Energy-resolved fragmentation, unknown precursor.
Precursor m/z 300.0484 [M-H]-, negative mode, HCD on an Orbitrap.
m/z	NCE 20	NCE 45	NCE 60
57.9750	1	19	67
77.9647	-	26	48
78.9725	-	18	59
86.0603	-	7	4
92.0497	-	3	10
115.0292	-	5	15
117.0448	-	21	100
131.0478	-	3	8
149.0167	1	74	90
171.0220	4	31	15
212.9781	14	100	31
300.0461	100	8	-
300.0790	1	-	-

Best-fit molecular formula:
C11H15N3O3S2
Molecular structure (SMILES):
NS(=O)(=O)c1ccc(NC(=S)N2CCOCC2)cc1
What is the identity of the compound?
N-(4-sulfamoylphenyl)morpholine-4-carbothioamide
